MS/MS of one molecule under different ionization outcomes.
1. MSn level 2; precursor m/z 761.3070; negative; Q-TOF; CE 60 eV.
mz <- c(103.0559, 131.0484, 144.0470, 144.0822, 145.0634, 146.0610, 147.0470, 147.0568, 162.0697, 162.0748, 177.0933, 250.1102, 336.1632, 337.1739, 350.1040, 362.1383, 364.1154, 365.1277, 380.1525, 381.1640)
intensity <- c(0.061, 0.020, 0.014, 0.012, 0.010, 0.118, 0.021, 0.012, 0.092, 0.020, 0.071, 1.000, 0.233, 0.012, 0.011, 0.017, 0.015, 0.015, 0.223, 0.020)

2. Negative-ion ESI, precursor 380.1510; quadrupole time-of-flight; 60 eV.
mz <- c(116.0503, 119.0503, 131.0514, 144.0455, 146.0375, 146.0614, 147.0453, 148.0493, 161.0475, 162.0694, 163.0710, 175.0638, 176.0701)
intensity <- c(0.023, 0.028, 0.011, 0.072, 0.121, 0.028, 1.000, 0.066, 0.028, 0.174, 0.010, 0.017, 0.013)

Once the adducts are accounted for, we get 381.1571 from 761.3070 as [2M-H]-, 381.1583 from 380.1510 as [M-H]-.
formula: C22H23NO5
fragments: from the [M-H]- precursor, 162.0694 C10H10O2-, 147.0453 C9H7O2-, 146.0375 C9H6O2-, 144.0455 C9H6NO-
smiles: COc1cc2c(cc1OC)C(CC(=O)O)N(C(=O)C1Cc3ccccc31)CC2
